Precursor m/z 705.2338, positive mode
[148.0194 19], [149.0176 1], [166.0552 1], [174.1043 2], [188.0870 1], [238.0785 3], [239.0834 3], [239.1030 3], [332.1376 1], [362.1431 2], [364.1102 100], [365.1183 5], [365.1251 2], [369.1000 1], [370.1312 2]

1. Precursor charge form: [2M+Na]+
2. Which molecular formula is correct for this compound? C15H20FN3O3S
3. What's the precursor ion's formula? C30H40F2N6NaO6S2+
4. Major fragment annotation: 364.1102 C15H20FN3NaO3S+
5. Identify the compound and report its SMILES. Cc1nn(CC(C)C)c(C)c1S(=O)(=O)Nc1c(O)cccc1F
6. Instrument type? Bruker timsTOF Pro 2
7. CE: stepped 20/40/60 eV
8. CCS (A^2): 264.6
